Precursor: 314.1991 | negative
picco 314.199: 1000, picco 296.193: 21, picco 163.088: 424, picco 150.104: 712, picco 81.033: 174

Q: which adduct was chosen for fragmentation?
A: [M-H]-
Q: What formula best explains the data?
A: C17H25N5O
Q: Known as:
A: 1-[(4-cyanocyclohexyl)methyl]-3-[1-(1-cyclopropylethyl)-1H-pyrazol-4-yl]urea
Q: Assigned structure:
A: CC(C1CC1)n1cc(NC(=O)NCC2CCC(C#N)CC2)cn1
Q: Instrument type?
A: Bruker timsTOF Pro 2
Q: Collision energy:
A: 20 eV
Q: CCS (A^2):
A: 189.7
